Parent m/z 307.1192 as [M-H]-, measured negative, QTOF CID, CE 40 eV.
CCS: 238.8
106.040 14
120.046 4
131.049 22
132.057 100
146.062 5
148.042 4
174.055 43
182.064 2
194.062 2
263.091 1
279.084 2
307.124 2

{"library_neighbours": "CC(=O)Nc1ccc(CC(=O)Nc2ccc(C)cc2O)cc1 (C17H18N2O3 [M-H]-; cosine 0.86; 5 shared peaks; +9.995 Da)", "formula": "C17H16N4O2", "rdbe": "12", "smiles": "Cc1[nH]nc2ncc(C(=O)N3CCCc4cccc(O)c43)cc12", "name": "1-{3-methyl-2H-pyrazolo[3,4-b]pyridine-5-carbonyl}-1,2,3,4-tetrahydroquinolin-8-ol"}
